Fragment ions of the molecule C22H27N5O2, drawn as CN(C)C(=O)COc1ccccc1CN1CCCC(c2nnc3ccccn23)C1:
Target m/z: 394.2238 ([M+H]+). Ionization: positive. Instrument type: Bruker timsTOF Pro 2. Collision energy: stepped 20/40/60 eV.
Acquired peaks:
86.0603 / 199, 91.0544 / 195, 93.0701 / 50, 121.0651 / 450, 164.1073 / 181, 192.1021 / 216, 394.2249 / 999
CCS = 197.4
